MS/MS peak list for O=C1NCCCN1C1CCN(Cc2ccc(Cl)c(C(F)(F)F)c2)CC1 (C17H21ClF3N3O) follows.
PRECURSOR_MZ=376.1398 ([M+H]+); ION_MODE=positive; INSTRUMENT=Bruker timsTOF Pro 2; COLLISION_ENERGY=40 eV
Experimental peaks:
strong (>30%): 276.0765 [C13H14ClF3N+] 193.0030 [C8H5ClF3+]
medium (5-30%): 167.1184 [C9H15N2O+] 139.0870 [C7H11N2O+]
weak (<5%): 376.1403 [C17H22ClF3N3O+] 274.0603 [C13H12ClF3N+] 101.0714 [C4H9N2O+]
CCS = 182.3
